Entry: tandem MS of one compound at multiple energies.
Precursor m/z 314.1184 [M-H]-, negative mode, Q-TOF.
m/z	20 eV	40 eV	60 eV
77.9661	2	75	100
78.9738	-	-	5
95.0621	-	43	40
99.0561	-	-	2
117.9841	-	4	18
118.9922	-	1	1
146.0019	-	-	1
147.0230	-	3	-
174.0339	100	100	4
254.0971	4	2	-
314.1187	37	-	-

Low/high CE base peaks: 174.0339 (C5H8N3O2S-) / 77.9661 (NO2S-).
1. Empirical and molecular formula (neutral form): C13H21N3O4S
2. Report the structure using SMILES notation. n1(CC)cc(S(=O)(=O)NC2(CC(=O)O)CCCCC2)cn1
